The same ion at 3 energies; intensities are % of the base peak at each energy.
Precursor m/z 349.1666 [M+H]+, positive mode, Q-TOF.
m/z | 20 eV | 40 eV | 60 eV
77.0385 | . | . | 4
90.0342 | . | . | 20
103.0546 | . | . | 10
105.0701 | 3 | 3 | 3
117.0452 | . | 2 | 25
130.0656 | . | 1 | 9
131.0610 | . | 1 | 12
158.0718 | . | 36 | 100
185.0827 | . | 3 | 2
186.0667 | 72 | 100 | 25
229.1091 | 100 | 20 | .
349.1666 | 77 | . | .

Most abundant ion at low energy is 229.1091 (C12H13N4O+); at high energy it is 158.0718 (C9H8N3+).
- Anyone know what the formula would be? C20H20N4O2
- Structure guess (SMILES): Cc1nnc(-c2ccc(C(=O)N3CCOCC3c3ccccc3)cc2)[nH]1
